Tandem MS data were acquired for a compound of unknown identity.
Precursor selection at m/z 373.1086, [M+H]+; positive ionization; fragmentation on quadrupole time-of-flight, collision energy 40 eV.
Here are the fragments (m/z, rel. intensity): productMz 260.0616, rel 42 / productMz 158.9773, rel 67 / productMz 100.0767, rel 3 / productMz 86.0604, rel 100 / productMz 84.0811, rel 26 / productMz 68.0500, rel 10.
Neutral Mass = 372.1007
Diagnostic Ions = 84.0811 = tetrahydropyridinium (piperidine type)
Formula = C17H22Cl2N2O3
Rdbe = 7
Groups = amide, alcohol, secondary amine, benzene ring, piperidine, pyrrolidine, aryl chloride
Smiles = O=C(C1CC(O)CN1)N1CCC(OCc2ccc(Cl)c(Cl)c2)CC1
